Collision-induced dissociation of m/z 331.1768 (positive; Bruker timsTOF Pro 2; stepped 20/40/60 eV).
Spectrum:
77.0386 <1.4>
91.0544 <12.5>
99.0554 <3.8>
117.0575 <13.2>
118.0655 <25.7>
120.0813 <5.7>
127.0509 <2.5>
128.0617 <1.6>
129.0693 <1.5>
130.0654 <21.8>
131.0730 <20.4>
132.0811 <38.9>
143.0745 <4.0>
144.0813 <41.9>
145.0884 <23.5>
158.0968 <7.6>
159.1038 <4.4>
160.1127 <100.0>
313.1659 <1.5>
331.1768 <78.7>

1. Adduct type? [M+H]+
2. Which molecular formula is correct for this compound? C17H22N4O3
3. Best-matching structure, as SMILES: c1cccc2c1C(CNC(=O)CN1C(=O)CN(C)C1=O)CCN2C
